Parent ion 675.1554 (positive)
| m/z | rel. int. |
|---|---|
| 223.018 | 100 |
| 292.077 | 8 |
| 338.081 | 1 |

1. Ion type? [2M+H]+
2. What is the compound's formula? C14H15N3O5S
3. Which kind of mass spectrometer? Bruker timsTOF Pro 2
4. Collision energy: 60 eV
5. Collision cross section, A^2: 237.9
